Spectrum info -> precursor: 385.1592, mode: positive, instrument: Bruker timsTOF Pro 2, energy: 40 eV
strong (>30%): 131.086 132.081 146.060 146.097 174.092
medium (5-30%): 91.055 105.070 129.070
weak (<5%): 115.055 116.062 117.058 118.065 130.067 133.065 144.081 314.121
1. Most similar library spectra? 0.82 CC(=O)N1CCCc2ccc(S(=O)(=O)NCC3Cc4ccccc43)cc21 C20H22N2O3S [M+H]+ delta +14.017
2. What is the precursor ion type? [M+H]+
3. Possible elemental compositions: C21H24N2O3S (+3.0 ppm), C18H28ClF3OS (+4.6 ppm), C21H27ClF2S (+7.6 ppm); 109 CHNOPSFCl formulas within 10 ppm
4. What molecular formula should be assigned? C21H24N2O3S
5. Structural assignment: CC(=O)N1CCCc2ccc(S(=O)(=O)N3Cc4ccccc4CC3C)cc21
6. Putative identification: 1-{7-[(3-methyl-1,2,3,4-tetrahydroisoquinolin-2-yl)sulfonyl]-1,2,3,4-tetrahydroquinolin-1-yl}ethan-1-one
